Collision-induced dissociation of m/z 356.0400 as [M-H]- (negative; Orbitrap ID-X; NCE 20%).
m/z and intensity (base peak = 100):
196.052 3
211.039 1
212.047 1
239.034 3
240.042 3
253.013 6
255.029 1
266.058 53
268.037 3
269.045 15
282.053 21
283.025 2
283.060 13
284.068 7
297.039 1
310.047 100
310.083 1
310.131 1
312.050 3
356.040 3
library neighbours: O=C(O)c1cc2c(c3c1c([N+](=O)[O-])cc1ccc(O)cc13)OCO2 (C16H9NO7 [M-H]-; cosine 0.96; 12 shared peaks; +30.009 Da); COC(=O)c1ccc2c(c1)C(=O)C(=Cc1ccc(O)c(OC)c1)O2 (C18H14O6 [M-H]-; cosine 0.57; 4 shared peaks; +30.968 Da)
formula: C17H11NO8
precursor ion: C17H10NO8-
fragments: 310.047 C17H10O6-, 282.053 C16H10O5-, 269.045 C15H9O5-, 266.058 C16H10O4-
neutral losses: NO2 (a nitro radical) to 310.047
class: Benzenoids / Phenanthrenes and derivatives
np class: Alkaloids / Tyrosine alkaloids
smiles: COc1cc(O)cc2c1cc([N+](=O)[O-])c1c(C(=O)O)cc3c(c12)OCO3
name: Aristolochic acid d
main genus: Aristolochia
